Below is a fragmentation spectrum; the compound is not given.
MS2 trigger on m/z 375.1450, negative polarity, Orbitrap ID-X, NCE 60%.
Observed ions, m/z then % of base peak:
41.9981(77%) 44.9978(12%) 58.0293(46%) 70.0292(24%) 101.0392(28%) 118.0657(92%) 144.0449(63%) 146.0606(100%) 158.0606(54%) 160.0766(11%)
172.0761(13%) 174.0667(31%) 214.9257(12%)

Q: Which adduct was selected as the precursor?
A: [M-H]-
Q: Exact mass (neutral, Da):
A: 376.1535
Q: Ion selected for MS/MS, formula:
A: C21H19N4O3-
Q: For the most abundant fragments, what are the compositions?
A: 146.0606 C9H8NO-; 118.0657 C8H8N-; 41.9981 CNO-
Q: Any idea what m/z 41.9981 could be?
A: CNO-
Q: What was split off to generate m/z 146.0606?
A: C12H11N3O2
Q: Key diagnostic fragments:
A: 41.9981 = cyanate
Q: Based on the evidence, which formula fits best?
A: C21H20N4O3
Q: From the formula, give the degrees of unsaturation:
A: 14
Q: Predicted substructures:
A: amide; lactam; benzene ring; pyrazole
Q: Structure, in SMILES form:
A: c1ccc(-c2[nH][nH]c(=O)c2NC(=O)CCC2Cc3ccccc3NC2=O)cc1
